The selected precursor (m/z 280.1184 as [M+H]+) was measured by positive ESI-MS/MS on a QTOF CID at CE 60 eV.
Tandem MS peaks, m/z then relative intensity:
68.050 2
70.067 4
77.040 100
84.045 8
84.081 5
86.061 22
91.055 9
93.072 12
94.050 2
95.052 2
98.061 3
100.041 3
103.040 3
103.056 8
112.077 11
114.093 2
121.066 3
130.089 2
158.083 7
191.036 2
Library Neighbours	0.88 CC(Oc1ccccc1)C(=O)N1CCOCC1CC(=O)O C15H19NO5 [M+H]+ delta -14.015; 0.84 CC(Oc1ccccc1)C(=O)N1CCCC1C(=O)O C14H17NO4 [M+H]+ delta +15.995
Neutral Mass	279.1107
Formula	C14H17NO5
Diagnostic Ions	77.040 = phenyl
Groups	carboxylic acid; amide; benzene ring; morpholine
Smiles	CC(Oc1ccccc1)C(=O)N1CCOC(C(=O)O)C1
Name	4-(2-phenoxypropanoyl)morpholine-2-carboxylic acid
